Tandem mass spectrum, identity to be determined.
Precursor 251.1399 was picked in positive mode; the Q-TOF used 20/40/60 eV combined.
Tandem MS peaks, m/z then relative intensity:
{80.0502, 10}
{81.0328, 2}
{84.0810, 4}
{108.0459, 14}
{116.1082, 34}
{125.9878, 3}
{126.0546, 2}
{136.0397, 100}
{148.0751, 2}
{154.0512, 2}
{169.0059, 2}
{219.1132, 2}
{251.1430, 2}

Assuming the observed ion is [M+H]+, M is 251.1399 - 1.0073 = 250.1326 Da.
At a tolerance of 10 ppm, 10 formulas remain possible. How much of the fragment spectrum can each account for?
C13H18N2O3 +3.5 ppm, 94%
C11H15FN6 -6.4 ppm, 29%
C8H19ClN6O +6.9 ppm, 81%
C7H19N6O2P +7.6 ppm, 89%
Assigned: C13H18N2O3; ppm error +3.5; rings + double bonds 6.
Annotated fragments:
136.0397 C7H6NO2+, loss of C6H13NO
116.1082 C6H14NO+, loss of C7H5NO2
108.0459 C6H6NO+, loss of C7H13NO2
84.0810 C5H10N+, loss of C8H9NO3
80.0502 C5H6N+, loss of C8H13NO3
These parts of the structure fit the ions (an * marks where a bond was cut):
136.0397 *C(=O)c1ccc(C)[nH]c1=O
116.1082 *N(CCOC)C1CC1
108.0459 *c1ccc(C)[nH]c1=O
84.0810 *CCN(*)C1CC1
Conclusion: N-cyclopropyl-N-(2-methoxyethyl)-6-methyl-2-oxo-1,2-dihydropyridine-3-carboxamide, C13H18N2O3, COCCN(C(=O)c1ccc(C)[nH]c1=O)C1CC1.
